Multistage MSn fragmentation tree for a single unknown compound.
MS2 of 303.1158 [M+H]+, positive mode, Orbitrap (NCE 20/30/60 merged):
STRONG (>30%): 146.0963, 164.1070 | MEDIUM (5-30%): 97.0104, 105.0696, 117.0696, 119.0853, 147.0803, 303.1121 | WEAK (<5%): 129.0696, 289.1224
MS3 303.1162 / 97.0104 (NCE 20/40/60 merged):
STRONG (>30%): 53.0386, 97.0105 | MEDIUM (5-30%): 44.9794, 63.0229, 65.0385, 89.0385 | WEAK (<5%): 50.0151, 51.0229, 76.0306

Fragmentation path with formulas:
C16H19N2O2S+, minus C11H14N2O2 gives C5H5S+
{"formula": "C16H18N2O2S", "smiles": "O=C(NCc1cccs1)NCC1Cc2ccccc2CO1"}
